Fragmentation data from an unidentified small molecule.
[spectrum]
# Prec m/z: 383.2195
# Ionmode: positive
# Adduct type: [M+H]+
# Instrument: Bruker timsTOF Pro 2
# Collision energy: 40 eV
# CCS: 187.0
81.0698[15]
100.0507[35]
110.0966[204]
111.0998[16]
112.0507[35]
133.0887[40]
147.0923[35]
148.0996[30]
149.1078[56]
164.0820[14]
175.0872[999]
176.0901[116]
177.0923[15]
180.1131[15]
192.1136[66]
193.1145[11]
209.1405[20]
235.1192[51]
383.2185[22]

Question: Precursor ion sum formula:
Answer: C20H27N6O2+
Question: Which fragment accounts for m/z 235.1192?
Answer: C11H15N4O2+
Question: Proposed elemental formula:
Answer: C20H26N6O2
Question: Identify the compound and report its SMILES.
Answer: Cn1c(C2C(C3CC3)CCN2C(=O)NCc2ccnc(C3CC3)c2)n[nH]c1=O
